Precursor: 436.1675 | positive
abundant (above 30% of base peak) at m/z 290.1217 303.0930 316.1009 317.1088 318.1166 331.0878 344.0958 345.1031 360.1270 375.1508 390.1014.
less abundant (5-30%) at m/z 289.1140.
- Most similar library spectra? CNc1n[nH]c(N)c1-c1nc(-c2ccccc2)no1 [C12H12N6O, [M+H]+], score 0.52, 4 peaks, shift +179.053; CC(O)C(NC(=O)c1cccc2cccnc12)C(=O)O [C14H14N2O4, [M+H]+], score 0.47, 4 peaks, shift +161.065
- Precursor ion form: [M+H]+
- What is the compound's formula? C24H22FN3O4
- Exercise: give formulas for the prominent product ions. 390.1014 C22H15FN2O4+; 375.1508 C23H20FN2O2+; 360.1270 C22H17FN2O2+; 344.0958 C21H13FN2O2+; 318.1166 C20H15FN2O+; 317.1088 C20H14FN2O+; 316.1009 C20H13FN2O+; 303.0930 C19H12FN2O+
- Class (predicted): Alkaloids and derivatives / Camptothecins
- Can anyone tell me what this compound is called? Exatecan
- Elucidated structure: C(C)C1(O)C(=O)OCc2c1cc1n(c2=O)Cc2c-1nc1cc(F)c(C)c3c1c2C(N)CC3
- Which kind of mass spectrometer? Orbitrap ID-X
- Collision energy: 60% (normalized)
